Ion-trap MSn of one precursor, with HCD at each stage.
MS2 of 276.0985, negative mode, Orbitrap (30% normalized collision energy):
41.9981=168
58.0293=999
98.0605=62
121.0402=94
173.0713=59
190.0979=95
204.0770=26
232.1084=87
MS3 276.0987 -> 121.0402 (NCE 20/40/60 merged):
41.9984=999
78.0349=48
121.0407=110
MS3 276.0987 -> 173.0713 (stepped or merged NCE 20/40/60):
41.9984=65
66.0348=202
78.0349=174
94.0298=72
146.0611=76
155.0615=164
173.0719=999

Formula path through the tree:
C13H14N3O4- -(C7H9NO3)-> C6H5N2O-
C13H14N3O4- -(C3H5NO3)-> C10H9N2O-
Precursor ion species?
[M-H]-
What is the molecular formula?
C13H15N3O4
Suggested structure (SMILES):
CC(=O)NC1CCN(C(=O)c2ccc(C(=O)O)nc2)C1
